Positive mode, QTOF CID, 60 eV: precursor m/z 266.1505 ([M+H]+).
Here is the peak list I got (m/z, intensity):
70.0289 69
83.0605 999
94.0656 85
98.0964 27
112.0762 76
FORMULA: C13H19N3O3
SMILES: CCCN1C(=O)CCC(C(=O)O)C1c1cncn1C
